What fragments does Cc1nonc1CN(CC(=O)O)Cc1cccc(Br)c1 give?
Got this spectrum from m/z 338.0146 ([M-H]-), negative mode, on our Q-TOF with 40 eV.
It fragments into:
Strong, above 30% of base peak: m/z 78.9187 83.0251
Medium, 5-30%: m/z 92.0244 124.0506
Weak, below 5%: m/z 74.0235 196.9802
Collision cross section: 171.1
